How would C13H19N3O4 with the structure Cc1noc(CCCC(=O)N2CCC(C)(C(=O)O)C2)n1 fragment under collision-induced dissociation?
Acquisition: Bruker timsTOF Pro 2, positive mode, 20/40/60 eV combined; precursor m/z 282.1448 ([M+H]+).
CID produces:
strong (>30%): 153.0666 [C7H9N2O2+] 282.1460 [C13H20N3O4+]
medium (5-30%): 84.0819 [C5H10N+] 112.0767 [C6H10NO+] 125.0716 [C6H9N2O+] 130.0871 [C6H12NO2+]
weak (<5%): 83.0251 [C3H3N2O+] 97.0769 [C5H9N2+]
